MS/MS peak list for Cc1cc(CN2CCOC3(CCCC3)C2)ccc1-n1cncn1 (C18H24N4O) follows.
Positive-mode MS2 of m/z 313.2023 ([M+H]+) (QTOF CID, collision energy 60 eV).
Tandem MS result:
# SHORT, ≤ 5 %
172.088 [C10H10N3+],102.035,89.040 [C7H5+],90.047 [C7H6+]
# MEDIUM, 5–30 %
116.050 [C8H6N+],145.077
# TALL, > 30 %
118.066 [C8H8N+],117.058 [C8H7N+],91.055 [C7H7+]
